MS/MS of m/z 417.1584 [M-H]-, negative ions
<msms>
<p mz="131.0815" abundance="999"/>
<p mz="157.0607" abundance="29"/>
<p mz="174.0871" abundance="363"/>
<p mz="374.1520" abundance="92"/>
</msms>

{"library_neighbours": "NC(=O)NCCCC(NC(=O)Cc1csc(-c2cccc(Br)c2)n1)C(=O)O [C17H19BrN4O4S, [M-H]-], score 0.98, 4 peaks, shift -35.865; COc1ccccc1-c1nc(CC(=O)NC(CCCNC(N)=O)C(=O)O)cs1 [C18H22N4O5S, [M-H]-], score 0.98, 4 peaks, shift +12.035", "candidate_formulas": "C11H25F2N8O5P (+0.8 ppm), C21H19FN8O (-2.2 ppm), C16H30F3N2O3PS (-2.4 ppm), C18H34ClF2O2PS (-4.1 ppm), C20H26N4O4S (-4.3 ppm); 77 CHNOPSFCl formulas within 5 ppm", "formula": "C20H26N4O4S", "fragments": "374.1520 C19H24N3O3S-, 174.0871 C6H12N3O3-, 131.0815 C5H11N2O2-", "neutral_losses": "CHNO (isocyanic acid) to 374.1520", "class": "Carboxylic acids and derivatives / Amino acids, peptides, and analogues", "smiles": "c1cc(-c2nc(CC(=O)NC(CCCNC(N)=O)C(=O)O)cs2)ccc1C(C)C", "instrument": "Orbitrap ID-X", "collision_energy": "NCE 30"}
